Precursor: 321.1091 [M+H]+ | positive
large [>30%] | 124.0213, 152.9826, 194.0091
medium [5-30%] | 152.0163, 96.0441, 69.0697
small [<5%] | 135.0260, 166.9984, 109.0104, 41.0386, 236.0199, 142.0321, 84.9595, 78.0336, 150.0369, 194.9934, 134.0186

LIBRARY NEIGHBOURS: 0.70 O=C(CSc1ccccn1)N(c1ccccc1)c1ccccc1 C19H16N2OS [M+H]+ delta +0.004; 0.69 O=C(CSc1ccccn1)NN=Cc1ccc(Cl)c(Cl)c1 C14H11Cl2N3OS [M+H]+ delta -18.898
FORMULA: C16H20N2OS2
PRECURSOR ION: C16H21N2OS2+
FRAGMENTS: 194.0091 C9H8NS2+; 152.0163 C7H6NOS+; 124.0213 C6H6NS+
SMILES: O=C(CCc1sc(C)nc1-c1cccs1)NC1CCCC1
INSTRUMENT: Orbitrap ID-X
COLLISION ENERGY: 60% (normalized)
